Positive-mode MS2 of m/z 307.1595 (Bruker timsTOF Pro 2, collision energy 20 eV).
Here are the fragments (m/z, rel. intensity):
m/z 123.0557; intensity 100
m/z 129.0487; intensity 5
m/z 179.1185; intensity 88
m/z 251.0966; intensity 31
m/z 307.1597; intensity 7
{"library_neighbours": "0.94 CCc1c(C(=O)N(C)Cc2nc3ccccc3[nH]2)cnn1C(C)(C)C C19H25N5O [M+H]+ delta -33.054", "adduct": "[M+H]+", "candidate_formulas": "C15H28ClO2P (+2.2 ppm), C15H22N4OS (+2.6 ppm), C11H22N4O6 (-5.6 ppm), C10H22F4N4S (+6.8 ppm); 27 CHNOPSFCl formulas within 10 ppm", "formula": "C15H22N4OS", "name": "1-tert-butyl-3,5-dimethyl-N-[(4-methyl-1,3-thiazol-2-yl)methyl]-1H-pyrazole-4-carboxamide", "smiles": "N(Cc1nc(C)cs1)C(=O)c1c(C)nn(C(C)(C)C)c1C"}
